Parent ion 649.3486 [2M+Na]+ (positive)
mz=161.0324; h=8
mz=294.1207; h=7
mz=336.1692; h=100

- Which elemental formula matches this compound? C18H23N3O2
- What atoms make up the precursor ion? C36H46N6NaO4+
- Fragment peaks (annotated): 336.1692 C18H23N3NaO2+, 294.1207 C15H17N3NaO2+, 161.0324 C6H6N2NaO2+
- Identify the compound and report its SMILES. CC(C)c1noc(CCCC(=O)N2c3ccccc3CC2C)n1
- MS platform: Bruker timsTOF Pro 2
- Collision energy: 60 eV
- CCS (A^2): 241.1
